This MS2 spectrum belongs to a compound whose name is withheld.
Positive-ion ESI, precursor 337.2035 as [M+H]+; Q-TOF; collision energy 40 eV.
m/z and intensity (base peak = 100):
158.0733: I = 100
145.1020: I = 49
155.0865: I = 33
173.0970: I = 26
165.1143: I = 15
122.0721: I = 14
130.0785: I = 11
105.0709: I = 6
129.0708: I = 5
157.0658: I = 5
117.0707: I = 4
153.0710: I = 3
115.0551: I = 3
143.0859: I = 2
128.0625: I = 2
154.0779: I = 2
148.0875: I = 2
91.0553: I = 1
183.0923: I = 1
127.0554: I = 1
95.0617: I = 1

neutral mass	336.1950
precursor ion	C20H25N4O+
fragments	173.0970 C12H13O+, 155.0865 C12H11+, 145.1020 C11H13+
formula	C20H24N4O
rdbe	11
groups	amide, aniline nitrogen, benzene ring, piperazine
smiles	Cc1ccc(C2CC2C(=O)N2CCN(c3cnccn3)CC2)cc1C
name	2-{4-[2-(3,4-dimethylphenyl)cyclopropanecarbonyl]piperazin-1-yl}pyrazine
